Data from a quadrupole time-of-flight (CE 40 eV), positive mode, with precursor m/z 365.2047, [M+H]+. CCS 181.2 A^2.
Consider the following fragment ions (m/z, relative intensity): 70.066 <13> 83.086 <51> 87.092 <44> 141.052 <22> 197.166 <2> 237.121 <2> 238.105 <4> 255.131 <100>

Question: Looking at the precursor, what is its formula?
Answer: C20H27F2N2O2+
Question: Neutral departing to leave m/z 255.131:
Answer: C7H10O
Question: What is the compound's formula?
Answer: C20H26F2N2O2
Question: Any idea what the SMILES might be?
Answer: O=C(CCc1cccc(F)c1F)NC1CCN(C(=O)C2CCCCC2)C1
